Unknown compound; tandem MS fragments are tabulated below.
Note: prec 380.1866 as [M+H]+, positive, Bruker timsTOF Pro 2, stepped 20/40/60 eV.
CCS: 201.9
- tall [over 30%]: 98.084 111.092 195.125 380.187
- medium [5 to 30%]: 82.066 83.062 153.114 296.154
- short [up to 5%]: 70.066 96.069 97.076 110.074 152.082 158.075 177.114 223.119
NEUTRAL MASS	379.1790
PRECURSOR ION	C16H26N7O2S+
FORMULA	C16H25N7O2S
RDBE	8
SMILES	CCCCc1nnc(NC(=O)CN2CCN(Cc3noc(C)n3)CC2)s1
